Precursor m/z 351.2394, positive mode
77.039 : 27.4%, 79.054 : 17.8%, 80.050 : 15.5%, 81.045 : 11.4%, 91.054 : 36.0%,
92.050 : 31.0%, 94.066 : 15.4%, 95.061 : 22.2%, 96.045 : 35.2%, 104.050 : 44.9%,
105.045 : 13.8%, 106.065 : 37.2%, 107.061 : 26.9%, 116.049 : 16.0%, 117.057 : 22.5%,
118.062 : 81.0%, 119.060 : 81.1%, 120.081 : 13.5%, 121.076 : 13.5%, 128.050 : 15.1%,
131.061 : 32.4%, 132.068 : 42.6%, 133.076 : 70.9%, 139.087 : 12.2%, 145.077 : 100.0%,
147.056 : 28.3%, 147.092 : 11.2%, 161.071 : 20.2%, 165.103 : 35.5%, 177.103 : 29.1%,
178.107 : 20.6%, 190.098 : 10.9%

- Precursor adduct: [M+H]+
- Which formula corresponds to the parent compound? C18H30N4O3
- To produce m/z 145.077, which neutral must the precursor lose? C9H22N2O3
- SMILES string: CCC(=O)NCC1CC(=O)N(C(C)(C)C)C1c1cnn(CCOC)c1
- Instrument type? Bruker timsTOF Pro 2
- Collision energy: 60 eV
- CCS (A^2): 188.9
